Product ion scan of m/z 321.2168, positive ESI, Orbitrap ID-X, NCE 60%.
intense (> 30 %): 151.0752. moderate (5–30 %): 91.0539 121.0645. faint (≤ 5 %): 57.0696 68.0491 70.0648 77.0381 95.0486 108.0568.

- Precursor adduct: [M+H]+
- Which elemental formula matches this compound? C18H28N2O3
- Groups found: amide, methoxy, tertiary amine, benzene ring, pyrrolidine
- SMILES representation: COc1cc(CN2CCC(C(=O)NC(C)(C)C)C2)cc(OC)c1
- Record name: N-tert-butyl-1-[(3,5-dimethoxyphenyl)methyl]pyrrolidine-3-carboxamide
